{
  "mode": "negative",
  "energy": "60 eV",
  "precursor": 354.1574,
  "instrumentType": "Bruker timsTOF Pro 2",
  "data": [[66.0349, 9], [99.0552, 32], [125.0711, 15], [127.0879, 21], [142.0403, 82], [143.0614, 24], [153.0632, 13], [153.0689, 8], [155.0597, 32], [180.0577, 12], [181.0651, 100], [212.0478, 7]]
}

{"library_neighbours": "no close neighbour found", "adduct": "[M-H]-", "candidate_formulas": "C18H21N5O3 (+0.7 ppm), C11H27ClN7O2P (-1.6 ppm), C13H22ClN9O (+3.1 ppm), C13H19F2N9O (-9.5 ppm); 47 CHNOPSFCl formulas within 10 ppm", "formula": "C18H21N5O3", "smiles": "CNC(=O)C1CCCN1C(=O)CNC(=O)c1cc(-n2cccc2)ccn1", "name": "N-{2-[2-(methylcarbamoyl)pyrrolidin-1-yl]-2-oxoethyl}-4-(1H-pyrrol-1-yl)pyridine-2-carboxamide"}
